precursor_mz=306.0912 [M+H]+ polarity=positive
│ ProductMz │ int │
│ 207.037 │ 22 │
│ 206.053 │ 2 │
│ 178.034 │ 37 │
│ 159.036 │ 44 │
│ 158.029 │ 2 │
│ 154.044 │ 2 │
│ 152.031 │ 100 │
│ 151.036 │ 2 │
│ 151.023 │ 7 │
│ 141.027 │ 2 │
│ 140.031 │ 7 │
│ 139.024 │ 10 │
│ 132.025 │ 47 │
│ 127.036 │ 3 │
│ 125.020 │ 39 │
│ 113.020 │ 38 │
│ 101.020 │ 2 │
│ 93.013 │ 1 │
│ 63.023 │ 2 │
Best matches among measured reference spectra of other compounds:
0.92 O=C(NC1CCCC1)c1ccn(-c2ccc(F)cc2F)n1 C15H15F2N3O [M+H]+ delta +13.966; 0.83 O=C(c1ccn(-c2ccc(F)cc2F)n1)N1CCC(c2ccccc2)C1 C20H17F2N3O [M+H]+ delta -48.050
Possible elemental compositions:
C14H12F5NO (+0.1 ppm), C12H9F2N7O (+0.8 ppm), C9H10F3N7O2 (-2.9 ppm), C12H17FNO5P (+3.6 ppm), C19H12FNO2 (-4.2 ppm); 52 CHNOPSFCl formulas within 10 ppm
Determine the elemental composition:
C12H9F2N7O
Precursor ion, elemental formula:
C12H10F2N7O+
Determine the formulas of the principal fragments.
207.037 C10H5F2N2O+; 178.034 C9H4F2N2+; 159.036 C9H4FN2+; 113.020 C6H3F2+
What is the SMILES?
O=C(NCc1nnn[nH]1)c1ccn(-c2ccc(F)cc2F)n1
Library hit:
1-(2,4-difluorophenyl)-N-[(1H-1,2,3,4-tetrazol-5-yl)methyl]-1H-pyrazole-3-carboxamide
Instrument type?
Bruker timsTOF Pro 2
Collision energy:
60 eV
Collision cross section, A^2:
168.8
